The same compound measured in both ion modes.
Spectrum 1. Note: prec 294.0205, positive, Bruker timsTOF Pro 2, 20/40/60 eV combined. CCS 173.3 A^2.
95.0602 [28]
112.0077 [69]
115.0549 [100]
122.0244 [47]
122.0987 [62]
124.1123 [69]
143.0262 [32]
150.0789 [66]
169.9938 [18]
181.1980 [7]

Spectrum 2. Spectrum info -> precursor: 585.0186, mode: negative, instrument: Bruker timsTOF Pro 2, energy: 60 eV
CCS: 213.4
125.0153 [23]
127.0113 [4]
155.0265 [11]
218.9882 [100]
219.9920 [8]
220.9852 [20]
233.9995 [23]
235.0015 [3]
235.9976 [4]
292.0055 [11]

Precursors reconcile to 293.0132 from 294.0205 as [M+H]+; 293.0129 from 585.0186 as [2M-H]-.
Write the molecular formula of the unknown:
C10H12ClNO5S
MS2 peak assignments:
from the [2M-H]- precursor, 292.0055 C10H11ClNO5S-; 233.9995 C8H9ClNO3S-; 218.9882 C8H8ClO3S-; 155.0265 C8H8ClO-
Structure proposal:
COc1cc(C)c(S(=O)(=O)NCC(=O)O)cc1Cl
